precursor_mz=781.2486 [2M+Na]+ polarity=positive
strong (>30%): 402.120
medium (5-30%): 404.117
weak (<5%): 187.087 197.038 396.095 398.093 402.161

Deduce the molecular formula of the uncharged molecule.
C18H22ClN3O4
Write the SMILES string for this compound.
CCCOc1ccc(Cl)cc1C(=O)N1CC(OC)CC1c1nc(C)no1
Compound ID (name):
5-[(2R,4S)-1-(5-chloro-2-propoxybenzoyl)-4-methoxypyrrolidin-2-yl]-3-methyl-1,2,4-oxadiazole
Instrument:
Bruker timsTOF Pro 2
Energy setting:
60 eV
Collision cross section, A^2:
264.9
